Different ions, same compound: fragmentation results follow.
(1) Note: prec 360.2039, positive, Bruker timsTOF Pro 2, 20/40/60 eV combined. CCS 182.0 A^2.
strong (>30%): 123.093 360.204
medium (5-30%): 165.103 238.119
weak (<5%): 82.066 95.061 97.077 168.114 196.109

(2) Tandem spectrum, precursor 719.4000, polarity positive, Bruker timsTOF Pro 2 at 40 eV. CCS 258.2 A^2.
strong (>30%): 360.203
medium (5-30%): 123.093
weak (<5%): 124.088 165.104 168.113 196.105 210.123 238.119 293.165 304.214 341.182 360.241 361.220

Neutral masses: 359.1966 from 360.2039 as [M+H]+, 359.1964 from 719.4000 as [2M+H]+.
Candidate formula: C18H25N5O3. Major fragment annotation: from the [2M+H]+ precursor, 360.203 C18H26N5O3+, 238.119 C11H16N3O3+, 123.093 C7H11N2+. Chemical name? 1-{3-[(3-cyclopropyl-1,2,4-oxadiazol-5-yl)methoxy]azetidin-1-yl}-3-(3,5-dimethyl-1H-pyrazol-4-yl)butan-1-one. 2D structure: Cc1n[nH]c(C)c1C(C)CC(=O)N1CC(OCc2nc(C3CC3)no2)C1.
